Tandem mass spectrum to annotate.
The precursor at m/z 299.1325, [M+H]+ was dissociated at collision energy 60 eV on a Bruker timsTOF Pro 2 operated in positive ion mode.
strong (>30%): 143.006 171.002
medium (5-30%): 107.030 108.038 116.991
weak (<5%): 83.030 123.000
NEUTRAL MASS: 298.1248
PRECURSOR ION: C15H21ClFN2O+
FRAGMENTS: 171.002 C8H5ClFO+; 143.006 C7H5ClF+; 108.038 C7H5F+; 107.030 C7H4F+
FORMULA: C15H20ClFN2O
RDBE: 6
GROUPS: amide, primary amine, benzene ring, piperidine, aryl fluoride, aryl chloride
SMILES: Cc1cc(C(=O)N2CCCC(C(C)N)C2)c(Cl)cc1F
